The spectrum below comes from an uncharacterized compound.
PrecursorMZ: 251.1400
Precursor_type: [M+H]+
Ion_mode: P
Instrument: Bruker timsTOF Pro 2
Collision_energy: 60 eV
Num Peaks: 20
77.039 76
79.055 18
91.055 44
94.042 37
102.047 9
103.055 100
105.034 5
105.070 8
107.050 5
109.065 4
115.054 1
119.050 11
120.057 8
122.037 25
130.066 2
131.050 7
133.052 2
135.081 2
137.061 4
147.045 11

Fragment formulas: 122.037 C7H6O2+, 103.055 C8H7+, 94.042 C6H6O+, 91.055 C7H7+, 77.039 C6H5+
What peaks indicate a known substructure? 91.055 = benzyl/tropylium, 77.039 = phenyl
Suggest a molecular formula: C13H18N2O3
From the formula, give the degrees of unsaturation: 6
Notes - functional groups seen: methoxy, urea, benzene ring
Can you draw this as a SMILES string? c1ccc(OC)c2c1CC(NC(=O)NCC)CO2
Compound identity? 3-ethyl-1-(8-methoxy-3,4-dihydro-2H-1-benzopyran-3-yl)urea
